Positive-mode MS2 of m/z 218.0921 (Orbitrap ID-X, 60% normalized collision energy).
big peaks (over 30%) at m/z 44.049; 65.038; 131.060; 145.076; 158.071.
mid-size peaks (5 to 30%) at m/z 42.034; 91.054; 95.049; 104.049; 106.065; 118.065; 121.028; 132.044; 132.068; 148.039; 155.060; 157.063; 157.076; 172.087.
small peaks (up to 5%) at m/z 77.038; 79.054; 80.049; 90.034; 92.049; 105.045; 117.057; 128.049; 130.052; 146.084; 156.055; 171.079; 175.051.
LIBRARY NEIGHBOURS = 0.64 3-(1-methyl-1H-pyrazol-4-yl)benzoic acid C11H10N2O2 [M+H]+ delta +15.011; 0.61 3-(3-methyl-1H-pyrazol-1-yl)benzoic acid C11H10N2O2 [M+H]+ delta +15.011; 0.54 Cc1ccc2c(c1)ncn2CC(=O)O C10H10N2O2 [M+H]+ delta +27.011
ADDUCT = [M+H]+
NEUTRAL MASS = 217.0851
FORMULA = C11H11N3O2
FRAGMENTS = 172.087 C10H10N3+, 158.071 C9H8N3+, 157.063 C9H7N3+, 121.028 C7H5O2+, 104.049 C7H6N+
RDBE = 8
GROUPS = carboxylic acid; aniline nitrogen; benzene ring; pyrazole
SMILES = Cn1cc(Nc2cccc(C(=O)O)c2)cn1
